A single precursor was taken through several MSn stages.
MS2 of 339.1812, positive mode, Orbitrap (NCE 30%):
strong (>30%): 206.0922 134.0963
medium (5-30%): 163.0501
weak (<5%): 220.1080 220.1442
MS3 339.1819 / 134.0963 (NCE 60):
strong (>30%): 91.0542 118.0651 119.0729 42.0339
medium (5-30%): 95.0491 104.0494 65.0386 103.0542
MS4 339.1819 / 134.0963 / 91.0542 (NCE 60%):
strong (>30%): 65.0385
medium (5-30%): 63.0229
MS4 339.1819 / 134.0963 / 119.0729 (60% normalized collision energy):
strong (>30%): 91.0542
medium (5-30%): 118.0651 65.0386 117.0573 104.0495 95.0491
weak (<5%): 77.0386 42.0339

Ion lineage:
C19H23N4O2+, minus C10H11N3O2 gives C9H12N+, minus C2H5N gives C7H7+
C19H23N4O2+, minus C10H11N3O2 gives C9H12N+, minus CH3 gives C8H9N+
Question: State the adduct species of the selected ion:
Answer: [M+H]+
Question: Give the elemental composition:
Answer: C19H22N4O2
Question: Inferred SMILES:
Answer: CNC(=O)c1ccc(C(=O)N2CCN(C)CC2c2ccccc2)cn1
Question: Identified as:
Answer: N-methyl-5-(4-methyl-2-phenylpiperazine-1-carbonyl)pyridine-2-carboxamide
